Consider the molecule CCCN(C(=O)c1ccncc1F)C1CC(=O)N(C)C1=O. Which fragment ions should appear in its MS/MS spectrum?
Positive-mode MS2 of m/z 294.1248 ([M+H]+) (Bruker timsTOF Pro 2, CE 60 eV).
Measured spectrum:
71.0303   36 / 78.0346   65 / 84.0447   82 (C4H6NO+) / 96.0084   29 (C4H2NO2+) / 96.0250   65 (C5H3FN+) / 97.0328   447 (C5H4FN+) / 98.0407   1000 (C5H5FN+) / 104.0503   31 / 111.0481   56 / 112.0400   83 / 113.0353   42 / 119.0608   27 / 123.0352   25 (C6H4FN2+) / 124.0220   23 / 125.0285   25 (C6H4FNO+) / 147.0565   25 / 165.0470   25 (C8H6FN2O+) / 193.0404   24 (C9H6FN2O2+)
